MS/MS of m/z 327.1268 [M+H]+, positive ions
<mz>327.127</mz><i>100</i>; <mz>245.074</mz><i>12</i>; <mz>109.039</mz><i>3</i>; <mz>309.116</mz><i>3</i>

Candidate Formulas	C17H18N4OS (-1.9 ppm), C12H21F2N2O4P (-3.6 ppm), C10H20F5N2O2P (+3.9 ppm), C9H17ClF2N8O (+4.1 ppm), C8H17F2N8O2P (+4.6 ppm); 26 CHNOPSFCl formulas within 5 ppm
Formula	C17H18N4OS
Smiles	CC(C)c1ccc(-c2csc(NC(=O)c3ccnn3C)n2)cc1
Instrument	Orbitrap ID-X
Collision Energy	NCE 20
